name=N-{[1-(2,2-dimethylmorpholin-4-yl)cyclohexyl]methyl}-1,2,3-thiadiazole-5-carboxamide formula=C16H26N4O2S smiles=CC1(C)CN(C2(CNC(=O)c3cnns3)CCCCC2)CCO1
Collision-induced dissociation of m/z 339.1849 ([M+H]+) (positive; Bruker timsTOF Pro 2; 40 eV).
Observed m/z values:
strong (>30%): 95.0861 116.1077
medium (5-30%): 67.0547 91.0548 93.0702 98.0969 102.0013 105.0703 110.0966 163.1000
weak (<5%): 97.0112 117.0710 134.0971 139.0582 151.0585 196.0797
Collision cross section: 180.5
